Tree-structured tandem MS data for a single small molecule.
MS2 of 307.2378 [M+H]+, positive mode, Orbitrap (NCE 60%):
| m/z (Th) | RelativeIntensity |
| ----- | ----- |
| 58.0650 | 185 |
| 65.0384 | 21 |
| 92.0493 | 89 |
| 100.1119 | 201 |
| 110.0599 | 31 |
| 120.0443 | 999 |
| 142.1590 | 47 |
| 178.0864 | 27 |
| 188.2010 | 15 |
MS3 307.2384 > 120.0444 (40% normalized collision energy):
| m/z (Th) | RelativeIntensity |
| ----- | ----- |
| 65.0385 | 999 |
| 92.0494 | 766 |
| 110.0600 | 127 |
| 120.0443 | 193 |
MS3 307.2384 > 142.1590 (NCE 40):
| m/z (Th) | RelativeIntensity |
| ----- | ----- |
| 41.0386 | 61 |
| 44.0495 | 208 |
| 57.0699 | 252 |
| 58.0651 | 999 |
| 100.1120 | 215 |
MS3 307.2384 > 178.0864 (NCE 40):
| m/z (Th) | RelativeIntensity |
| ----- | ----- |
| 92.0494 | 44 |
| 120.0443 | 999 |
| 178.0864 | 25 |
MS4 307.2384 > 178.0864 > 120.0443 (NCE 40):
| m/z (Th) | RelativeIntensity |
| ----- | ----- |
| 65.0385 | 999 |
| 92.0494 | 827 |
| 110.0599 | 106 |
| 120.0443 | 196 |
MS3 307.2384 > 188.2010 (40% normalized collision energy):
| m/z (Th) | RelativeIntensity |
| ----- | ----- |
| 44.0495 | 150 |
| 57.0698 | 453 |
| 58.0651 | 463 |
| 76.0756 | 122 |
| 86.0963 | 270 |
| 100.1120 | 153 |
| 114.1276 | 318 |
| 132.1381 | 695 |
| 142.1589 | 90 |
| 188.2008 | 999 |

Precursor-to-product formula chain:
C18H31N2O2+ -(C11H25NO)-> C7H6NO+
C18H31N2O2+ -(C9H11NO2)-> C9H20N+
C18H31N2O2+ -(C8H19N)-> C10H12NO2+ -(C3H6O)-> C7H6NO+
C18H31N2O2+ -(C7H5NO)-> C11H26NO+
FORMULA	C18H30N2O2
CLASS	Benzenoids > Benzene and substituted derivatives > Benzoic acids and derivatives
SMILES	CCCCN(CCCC)CCCOC(=O)c1ccc(N)cc1
NAME	butacaine
